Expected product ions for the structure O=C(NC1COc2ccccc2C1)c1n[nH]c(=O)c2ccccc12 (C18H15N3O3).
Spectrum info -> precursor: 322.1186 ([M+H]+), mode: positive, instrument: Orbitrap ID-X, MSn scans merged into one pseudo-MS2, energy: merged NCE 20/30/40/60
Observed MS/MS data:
|m/z|Intensity|Ion|
|:---|:---|:---|
|90.034|1000||
|95.049|284|C6H7O+|
|105.070|710|C8H9+|
|107.049|369|C7H7O+|
|133.065|863|C9H9O+|
|145.040|485|C8H5N2O+|
|191.045|965||
|322.119|416|C18H16N3O3+|
